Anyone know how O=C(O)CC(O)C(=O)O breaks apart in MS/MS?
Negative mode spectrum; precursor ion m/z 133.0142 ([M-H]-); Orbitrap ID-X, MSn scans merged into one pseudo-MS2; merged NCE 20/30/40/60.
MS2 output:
30-100%: 71.0133, 115.0030, 133.0135
5-30%: 41.0028, 43.0184, 72.9925, 89.0238
0-5%: 44.9977, 59.0133
